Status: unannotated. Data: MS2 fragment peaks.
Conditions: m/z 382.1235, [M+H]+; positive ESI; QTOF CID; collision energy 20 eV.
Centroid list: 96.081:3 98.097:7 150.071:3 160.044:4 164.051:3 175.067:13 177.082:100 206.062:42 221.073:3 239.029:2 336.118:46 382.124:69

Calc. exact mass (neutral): 381.1159
Precursor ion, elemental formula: C17H21FN3O4S+
Give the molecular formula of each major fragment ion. 336.118 C16H19FN3O2S+; 206.062 C11H9FNO2+; 177.082 C10H10FN2+; 175.067 C10H8FN2+; 98.097 C6H12N+
Annotation, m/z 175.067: C10H8FN2+
Deduce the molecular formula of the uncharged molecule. C17H20FN3O4S
Sum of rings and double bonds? 9
Give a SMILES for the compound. c1(F)ccc2c(CC(NS(=O)(=O)N3CC4CCC3C4)C(=O)O)c[nH]c2c1
